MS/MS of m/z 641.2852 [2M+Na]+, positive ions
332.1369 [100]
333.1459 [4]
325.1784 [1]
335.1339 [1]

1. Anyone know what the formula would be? C18H19N3O2
2. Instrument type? Bruker timsTOF Pro 2
3. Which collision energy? 20 eV
4. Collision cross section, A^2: 259.0
